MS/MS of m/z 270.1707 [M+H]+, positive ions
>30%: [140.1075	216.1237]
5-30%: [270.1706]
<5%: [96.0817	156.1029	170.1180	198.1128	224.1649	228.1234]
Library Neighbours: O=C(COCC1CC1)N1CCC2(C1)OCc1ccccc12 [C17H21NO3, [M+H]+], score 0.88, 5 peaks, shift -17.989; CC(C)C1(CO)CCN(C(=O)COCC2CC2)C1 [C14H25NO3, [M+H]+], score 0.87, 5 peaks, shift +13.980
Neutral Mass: 269.1627
Formula: C14H23NO4
Fragments: 228.1234 C11H18NO4+; 224.1649 C13H22NO2+; 216.1237 C10H18NO4+; 198.1128 C10H16NO3+; 140.1075 C8H14NO+
Smiles: C(=O)(COCC1CC1)N1CCCC(CC(=O)O)CC1
Name: 2-{1-[2-(cyclopropylmethoxy)acetyl]azepan-4-yl}acetic acid
Instrument: Bruker timsTOF Pro 2
Collision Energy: 20 eV
Ccs: 164.1
